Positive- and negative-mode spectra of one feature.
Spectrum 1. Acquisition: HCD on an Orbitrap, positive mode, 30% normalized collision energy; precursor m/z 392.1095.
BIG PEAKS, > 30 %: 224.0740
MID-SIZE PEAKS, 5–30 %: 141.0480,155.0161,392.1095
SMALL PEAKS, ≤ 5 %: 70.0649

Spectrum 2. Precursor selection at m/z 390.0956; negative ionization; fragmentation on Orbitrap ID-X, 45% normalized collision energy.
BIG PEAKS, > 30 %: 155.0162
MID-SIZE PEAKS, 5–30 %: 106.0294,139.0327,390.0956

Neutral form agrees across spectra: 391.1022 from 392.1095 as [M+H]+; 391.1029 from 390.0956 as [M-H]-.
Q: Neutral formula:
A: C18H21N3O3S2
Q: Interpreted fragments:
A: from the [M+H]+ precursor, 224.0740 C11H14NO2S+; 155.0161 C7H7O2S+; 141.0480 C6H9N2S+; 70.0649 C4H8N+
Q: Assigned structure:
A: Cc1ccc(S(=O)(=O)N2CCCC2C(=O)Nc2nc3c(s2)CCC3)cc1
